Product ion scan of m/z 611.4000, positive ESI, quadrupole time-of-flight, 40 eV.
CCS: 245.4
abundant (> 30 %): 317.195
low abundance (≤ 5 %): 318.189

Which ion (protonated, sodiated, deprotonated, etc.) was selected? [2M+Na]+. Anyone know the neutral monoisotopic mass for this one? 294.2056. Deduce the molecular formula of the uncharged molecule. C15H26N4O2.
